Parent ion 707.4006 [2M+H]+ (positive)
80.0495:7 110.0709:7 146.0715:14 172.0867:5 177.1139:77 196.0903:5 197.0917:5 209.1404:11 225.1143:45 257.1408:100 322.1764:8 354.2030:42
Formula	C18H23N7O
Smiles	c1(-c2cccnc2)c[nH]c(C2CC(OC)CN2Cc2nnc(C)n2C)n1
Instrument	Bruker timsTOF Pro 2
Collision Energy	60 eV
Ccs	255.2
